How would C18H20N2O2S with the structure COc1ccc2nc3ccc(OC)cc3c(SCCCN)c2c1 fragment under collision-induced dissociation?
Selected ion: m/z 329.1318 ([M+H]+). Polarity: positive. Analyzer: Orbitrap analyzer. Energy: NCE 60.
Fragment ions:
{41.038, 2} (C3H5+)
{58.065, 69} (C3H8N+)
{90.037, 3} (C3H8NS+)
{91.054, 5}
{182.060, 3}
{196.076, 3} (C13H10NO+)
{197.084, 70} (C13H11NO+)
{199.045, 3}
{200.053, 3}
{225.079, 14} (C14H11NO2+)
{228.048, 12} (C13H10NOS+)
{229.056, 100} (C13H11NOS+)
{239.095, 4} (C15H13NO2+)
{240.102, 52} (C15H14NO2+)
{257.051, 19} (C14H11NO2S+)
{272.075, 38} (C15H14NO2S+)
